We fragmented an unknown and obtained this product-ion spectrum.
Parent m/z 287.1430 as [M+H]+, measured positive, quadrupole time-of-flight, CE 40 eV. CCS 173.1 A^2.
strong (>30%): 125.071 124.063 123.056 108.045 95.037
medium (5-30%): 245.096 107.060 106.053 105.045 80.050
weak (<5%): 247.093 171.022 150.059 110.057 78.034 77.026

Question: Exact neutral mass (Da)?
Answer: 286.1351
Question: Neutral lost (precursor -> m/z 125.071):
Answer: C7H14O2S
Question: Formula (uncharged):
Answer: C13H22N2O3S
Question: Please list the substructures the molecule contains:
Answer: sulfonamide; pyridine
Question: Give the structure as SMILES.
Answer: CCCCS(=O)(=O)NCc1ccc(OC(C)C)nc1
Question: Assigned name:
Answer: N-{[6-(propan-2-yloxy)pyridin-3-yl]methyl}butane-1-sulfonamide
